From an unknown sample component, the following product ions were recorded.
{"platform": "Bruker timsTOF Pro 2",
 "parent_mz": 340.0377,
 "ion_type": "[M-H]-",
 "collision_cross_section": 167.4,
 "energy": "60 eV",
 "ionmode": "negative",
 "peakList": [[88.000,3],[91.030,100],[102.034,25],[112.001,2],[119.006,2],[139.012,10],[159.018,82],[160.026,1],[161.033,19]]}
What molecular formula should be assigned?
C14H10F3N3O2S
Which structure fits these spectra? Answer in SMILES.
N(c1cccc(C(F)(F)F)n1)S(=O)(=O)Cc1ccc(C#N)cc1
